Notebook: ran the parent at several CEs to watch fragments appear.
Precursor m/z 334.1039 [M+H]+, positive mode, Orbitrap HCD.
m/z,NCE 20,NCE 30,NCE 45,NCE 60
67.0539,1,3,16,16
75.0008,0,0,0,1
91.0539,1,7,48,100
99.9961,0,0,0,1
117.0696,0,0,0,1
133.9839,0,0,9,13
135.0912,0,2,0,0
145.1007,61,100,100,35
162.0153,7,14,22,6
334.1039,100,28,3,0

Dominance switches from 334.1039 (C16H20N3OS2+) to 91.0539 (C7H7+) across the collision energy range.
Q: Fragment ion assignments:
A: 162.0153 C4H8N3S2+; 145.1007 C11H13+; 133.9839 C2H4N3S2+; 91.0539 C7H7+; 67.0539 C5H7+
Q: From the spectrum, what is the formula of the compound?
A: C16H19N3OS2
Q: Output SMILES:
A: CCSc1nnc(NC(=O)C2(c3ccccc3)CCCC2)s1
Q: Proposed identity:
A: N-[5-(ethylsulfanyl)-1,3,4-thiadiazol-2-yl]-1-phenylcyclopentanecarboxamide
